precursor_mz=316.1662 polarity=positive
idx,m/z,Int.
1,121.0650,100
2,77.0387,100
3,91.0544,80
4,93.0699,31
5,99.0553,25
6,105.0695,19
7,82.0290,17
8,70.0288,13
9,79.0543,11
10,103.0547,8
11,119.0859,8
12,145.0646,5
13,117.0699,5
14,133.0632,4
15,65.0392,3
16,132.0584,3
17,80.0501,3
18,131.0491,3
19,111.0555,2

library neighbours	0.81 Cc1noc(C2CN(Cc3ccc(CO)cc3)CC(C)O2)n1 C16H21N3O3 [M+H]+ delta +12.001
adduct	[M+H]+
neutral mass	315.1583
candidate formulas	C10H27ClN5O2P (-0.5 ppm), C17H21N3O3 (+2.0 ppm), C14H25ClF3NO (+4.0 ppm), C14H25N3O3S (-8.7 ppm); 34 CHNOPSFCl formulas within 10 ppm
formula	C17H21N3O3
fragments	121.0650 C8H9O+, 99.0553 C4H7N2O+, 93.0699 C7H9+, 91.0544 C7H7+, 77.0387 C6H5+
diagnostic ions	91.0544 = benzyl/tropylium; 77.0387 = phenyl
groups	urea; benzene ring
smiles	Cc1ccc(CNC(=O)NCc2ccon2)c(OCC2CC2)c1
name	1-{[2-(cyclopropylmethoxy)-4-methylphenyl]methyl}-3-[(1,2-oxazol-3-yl)methyl]urea
instrument	Bruker timsTOF Pro 2
collision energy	60 eV
ccs	175.4
